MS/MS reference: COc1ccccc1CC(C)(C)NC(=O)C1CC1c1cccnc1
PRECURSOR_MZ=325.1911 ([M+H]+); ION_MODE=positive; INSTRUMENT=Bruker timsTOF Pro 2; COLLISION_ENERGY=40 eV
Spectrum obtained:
118.0656=100(C8H8N+) 163.0871=49(C9H11N2O+) 146.0605=48(C9H8NO+) 121.0652=47(C8H9O+) 91.0548=20(C7H7+) 120.0807=11(C8H10N+) 135.0810=6 93.0706=5(C7H9+) 117.0577=5(C8H7N+) 203.1186=4(C12H15N2O+) 128.0498=2(C9H6N+)
Collision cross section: 189.6
